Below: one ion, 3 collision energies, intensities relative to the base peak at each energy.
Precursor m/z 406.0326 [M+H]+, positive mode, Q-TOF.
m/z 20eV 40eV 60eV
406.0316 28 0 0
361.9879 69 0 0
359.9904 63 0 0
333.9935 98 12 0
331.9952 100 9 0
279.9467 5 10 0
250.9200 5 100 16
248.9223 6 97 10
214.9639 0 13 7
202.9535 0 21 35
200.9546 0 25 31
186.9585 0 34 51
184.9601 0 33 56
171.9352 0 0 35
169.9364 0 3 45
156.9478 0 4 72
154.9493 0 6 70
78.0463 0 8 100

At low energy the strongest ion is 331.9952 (C12H15BrNO3S+), but at high energy 78.0463 (C6H6+) outgrows it.
FRAGMENTS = 359.9904 C13H15BrNO4S+, 331.9952 C12H15BrNO3S+, 248.9223 C7H6BrO3S+, 184.9601 C7H6BrO+, 169.9364 C6H3BrO+, 154.9493 C6H4Br+, 78.0463 C6H6+
FORMULA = C15H20BrNO5S
SMILES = CCOC(=O)C1CCCN(S(=O)(=O)c2ccc(Br)c(OC)c2)C1
